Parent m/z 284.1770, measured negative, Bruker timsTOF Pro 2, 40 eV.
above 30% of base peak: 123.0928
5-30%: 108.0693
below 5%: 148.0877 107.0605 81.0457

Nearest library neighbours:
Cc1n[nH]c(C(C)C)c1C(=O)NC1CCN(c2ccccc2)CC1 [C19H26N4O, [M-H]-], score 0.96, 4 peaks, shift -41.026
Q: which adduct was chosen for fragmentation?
[M-H]-
Monoisotopic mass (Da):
285.1841
Formula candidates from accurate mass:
C17H23N3O (+0.6 ppm), C7H21F2N9O (+2.0 ppm), C10H20FN9 (+6.0 ppm); 10 CHNOPSFCl formulas within 10 ppm
Which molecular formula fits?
C17H23N3O
Please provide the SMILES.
Cc1cc(C)ccc1CNC(=O)c1c(C)n[nH]c1C(C)C
